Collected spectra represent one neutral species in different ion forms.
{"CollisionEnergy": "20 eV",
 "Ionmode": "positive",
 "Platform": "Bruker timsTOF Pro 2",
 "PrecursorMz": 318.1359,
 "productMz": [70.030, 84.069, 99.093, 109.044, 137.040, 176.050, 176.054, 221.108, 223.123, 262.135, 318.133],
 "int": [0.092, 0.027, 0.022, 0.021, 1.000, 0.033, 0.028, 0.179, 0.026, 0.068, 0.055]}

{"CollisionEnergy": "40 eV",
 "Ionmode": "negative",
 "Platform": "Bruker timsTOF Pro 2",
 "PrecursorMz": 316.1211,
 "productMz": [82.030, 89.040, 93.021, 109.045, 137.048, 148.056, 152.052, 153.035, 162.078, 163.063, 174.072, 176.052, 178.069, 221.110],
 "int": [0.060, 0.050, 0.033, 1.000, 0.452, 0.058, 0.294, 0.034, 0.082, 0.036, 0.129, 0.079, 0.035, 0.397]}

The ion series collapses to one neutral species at 317.1286 from 318.1359 as [M+H]+, 317.1284 from 316.1211 as [M-H]-.
Formula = C15H16FN5O2
Fragments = from the [M-H]- precursor, 221.110 C12H14FN2O-; 174.072 C11H9FN-; 162.078 C7H8N5-; 152.052 C8H7FNO-; 109.045 C7H6F-
Smiles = Cc1ccc(C(=O)N2CCN(C(=O)c3c[nH]nn3)CC2)cc1F
